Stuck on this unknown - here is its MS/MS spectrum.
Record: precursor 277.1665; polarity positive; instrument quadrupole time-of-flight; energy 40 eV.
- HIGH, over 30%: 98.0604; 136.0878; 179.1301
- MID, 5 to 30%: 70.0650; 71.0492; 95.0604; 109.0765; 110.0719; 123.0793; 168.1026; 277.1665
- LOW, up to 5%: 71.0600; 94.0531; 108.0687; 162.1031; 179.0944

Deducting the [M+H]+ adduct from the precursor gives 277.1665 - 1.0073 = 276.1592 Da.
Q: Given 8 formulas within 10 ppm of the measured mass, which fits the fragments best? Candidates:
C11H21FN4O3 -2.0 ppm, 49%
C14H20N4O2 +2.2 ppm, 100%
C12H25N2O3P -3.8 ppm, 100%
C13H25ClN2O2 -4.5 ppm, 81%
C9H21ClN8 +5.3 ppm, 49%
Tied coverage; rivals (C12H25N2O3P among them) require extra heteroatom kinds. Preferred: C14H20N4O2, +2.2 ppm, RDBE 7.
Diagnostic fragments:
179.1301 C9H15N4+, loss of C5H6O2
168.1026 C9H14NO2+, loss of C5H7N3
136.0878 C7H10N3+, loss of C7H11NO2
123.0793 C8H11O+, loss of C6H10N4O
110.0719 C5H8N3+, loss of C9H13NO2
109.0765 C6H9N2+, loss of C8H12N2O2
98.0604 C5H8NO+, loss of C9H13N3O
95.0604 C5H7N2+, loss of C9H14N2O2
71.0492 C4H7O+, loss of C10H14N4O
Fragment-to-structure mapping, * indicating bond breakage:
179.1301 *N1CCN(c2ccnc(C)n2)CC1
168.1026 *CCN(CC*)C(=O)C1CCCO1
110.0719 *N(*)c1ccnc(C)n1
95.0604 *c1ccnc(C)n1
The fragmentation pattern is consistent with Cc1nccc(N2CCN(C(=O)C3CCCO3)CC2)n1, formula C14H20N4O2.
